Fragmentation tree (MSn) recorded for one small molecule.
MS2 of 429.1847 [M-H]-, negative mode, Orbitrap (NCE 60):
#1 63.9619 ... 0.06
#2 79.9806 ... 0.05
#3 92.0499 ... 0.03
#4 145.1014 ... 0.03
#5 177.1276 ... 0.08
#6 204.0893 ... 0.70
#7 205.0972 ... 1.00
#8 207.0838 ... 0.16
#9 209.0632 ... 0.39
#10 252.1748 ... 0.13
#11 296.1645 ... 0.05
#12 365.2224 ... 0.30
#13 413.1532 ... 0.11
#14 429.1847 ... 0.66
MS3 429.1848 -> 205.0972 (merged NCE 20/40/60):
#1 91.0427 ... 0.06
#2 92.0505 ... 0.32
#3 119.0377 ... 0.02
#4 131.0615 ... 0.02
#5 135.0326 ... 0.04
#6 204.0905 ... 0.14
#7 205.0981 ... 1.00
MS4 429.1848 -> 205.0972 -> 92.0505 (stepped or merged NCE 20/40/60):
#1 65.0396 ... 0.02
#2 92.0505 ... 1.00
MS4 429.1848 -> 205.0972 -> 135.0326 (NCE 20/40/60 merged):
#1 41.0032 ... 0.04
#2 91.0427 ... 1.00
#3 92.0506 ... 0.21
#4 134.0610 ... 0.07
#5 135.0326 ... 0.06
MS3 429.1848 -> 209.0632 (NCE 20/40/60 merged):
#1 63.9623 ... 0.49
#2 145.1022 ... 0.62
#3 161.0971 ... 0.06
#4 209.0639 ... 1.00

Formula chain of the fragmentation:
C23H29N2O4S- -(C12H16O2S)-> C11H13N2O2- -(C5H7NO2)-> C6H6N-
C23H29N2O4S- -(C12H16N2O2)-> C11H13O2S-
{"formula": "C23H30N2O4S", "smiles": "Cc1cc(C(C)(C)C)cc(S(=O)(=O)Nc2ccc(C(=O)N3CCOCC3)cc2)c1C"}
